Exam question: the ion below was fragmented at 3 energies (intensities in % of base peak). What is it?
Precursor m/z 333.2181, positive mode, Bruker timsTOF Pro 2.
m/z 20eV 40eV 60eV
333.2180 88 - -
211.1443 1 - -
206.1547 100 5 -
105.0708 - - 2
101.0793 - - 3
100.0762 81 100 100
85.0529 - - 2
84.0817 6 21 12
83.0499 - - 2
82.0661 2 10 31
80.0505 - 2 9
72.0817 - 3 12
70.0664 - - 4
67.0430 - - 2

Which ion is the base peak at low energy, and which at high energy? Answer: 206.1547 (C13H20NO+) and 100.0762 (C5H10NO+), respectively.
Q: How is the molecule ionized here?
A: [M+H]+
Q: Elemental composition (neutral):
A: C19H28N2O3
Q: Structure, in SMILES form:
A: Cc1ccc(C)c(OC2CCN(C(=O)C3NCCOC3C)CC2)c1
